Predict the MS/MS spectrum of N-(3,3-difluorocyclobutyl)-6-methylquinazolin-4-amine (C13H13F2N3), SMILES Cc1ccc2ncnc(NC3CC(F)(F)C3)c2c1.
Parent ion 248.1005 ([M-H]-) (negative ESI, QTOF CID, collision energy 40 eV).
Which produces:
208.088;1.00 C13H10N3-,181.078;0.38 C12H9N2-,158.073;0.22 C9H8N3-,182.073;0.15 C11H8N3-,131.062;0.11 C8H7N2-,207.080;0.10,206.072;0.05,192.058;0.02 C12H6N3-
CCS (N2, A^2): 155.3
